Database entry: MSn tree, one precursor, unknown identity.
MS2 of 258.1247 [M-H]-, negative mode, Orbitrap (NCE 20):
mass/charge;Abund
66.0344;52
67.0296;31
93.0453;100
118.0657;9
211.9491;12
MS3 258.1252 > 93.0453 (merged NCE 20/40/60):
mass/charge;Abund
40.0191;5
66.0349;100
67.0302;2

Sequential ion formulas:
C14H16N3O2- -(C9H11NO2)-> C5H5N2-
Assigned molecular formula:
C14H17N3O2
Structure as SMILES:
C(=O)(O)C(c1ccccc1)N(C)CCn1cccn1
